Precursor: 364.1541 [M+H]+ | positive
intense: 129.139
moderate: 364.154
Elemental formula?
C17H22ClN5O2
Formula, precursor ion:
C17H23ClN5O2+
Structure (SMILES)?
CCN1CCCN(C(=O)NCc2nc(-c3cccc(Cl)c3)no2)CC1
Which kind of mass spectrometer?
Bruker timsTOF Pro 2
Energy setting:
20 eV
Collision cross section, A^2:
176.9
